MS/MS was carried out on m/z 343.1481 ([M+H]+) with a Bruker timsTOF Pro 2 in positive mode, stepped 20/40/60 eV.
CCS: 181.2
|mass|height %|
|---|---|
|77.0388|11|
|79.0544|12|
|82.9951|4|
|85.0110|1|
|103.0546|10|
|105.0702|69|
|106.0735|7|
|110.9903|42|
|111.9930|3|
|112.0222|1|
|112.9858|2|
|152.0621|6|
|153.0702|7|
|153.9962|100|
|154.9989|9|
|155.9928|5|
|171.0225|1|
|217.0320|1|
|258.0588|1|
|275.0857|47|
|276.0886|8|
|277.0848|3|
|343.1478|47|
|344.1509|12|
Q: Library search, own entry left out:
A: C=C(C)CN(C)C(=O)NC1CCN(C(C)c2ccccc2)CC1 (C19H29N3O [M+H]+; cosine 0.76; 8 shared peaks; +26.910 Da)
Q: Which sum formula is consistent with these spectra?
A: C19H22N2O2S
Q: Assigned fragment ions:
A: 275.0857 C14H15N2O2S+, 153.9962 C6H4NO2S+, 110.9903 C5H3OS+, 105.0702 C8H9+, 103.0546 C8H7+, 82.9951 C4H3S+, 79.0544 C6H7+, 77.0388 C6H5+
Q: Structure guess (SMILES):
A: NC(=O)c1ccc(C(=O)N(CCc2ccccc2)C2CCCC2)s1
